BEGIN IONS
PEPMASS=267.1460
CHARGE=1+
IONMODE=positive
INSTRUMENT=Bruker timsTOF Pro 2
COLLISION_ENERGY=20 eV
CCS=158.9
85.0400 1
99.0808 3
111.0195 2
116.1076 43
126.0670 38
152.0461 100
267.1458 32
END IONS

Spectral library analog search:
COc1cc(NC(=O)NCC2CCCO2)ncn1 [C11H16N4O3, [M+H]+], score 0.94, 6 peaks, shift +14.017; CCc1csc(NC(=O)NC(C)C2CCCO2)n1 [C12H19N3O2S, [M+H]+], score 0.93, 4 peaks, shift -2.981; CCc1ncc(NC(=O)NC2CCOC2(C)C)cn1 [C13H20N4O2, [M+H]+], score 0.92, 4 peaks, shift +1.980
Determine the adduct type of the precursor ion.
[M+H]+
What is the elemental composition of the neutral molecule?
C12H18N4O3
DBE:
6
Structure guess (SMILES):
n1cnc(NC(=O)NCC2(C)CCOC2)cc1OC
